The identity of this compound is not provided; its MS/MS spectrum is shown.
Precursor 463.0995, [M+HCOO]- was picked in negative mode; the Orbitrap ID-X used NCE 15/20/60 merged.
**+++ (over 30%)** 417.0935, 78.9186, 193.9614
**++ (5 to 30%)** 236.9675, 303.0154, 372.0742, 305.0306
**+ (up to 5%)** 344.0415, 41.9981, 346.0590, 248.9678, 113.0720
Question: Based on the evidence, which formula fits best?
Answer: C19H23BrN4O2
Question: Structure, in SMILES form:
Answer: NC(=O)C1CCCN1C1CCN(C(=O)c2cc3c(Br)cccc3[nH]2)CC1
Question: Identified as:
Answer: 1-[1-(4-bromo-1H-indole-2-carbonyl)piperidin-4-yl]pyrrolidine-2-carboxamide
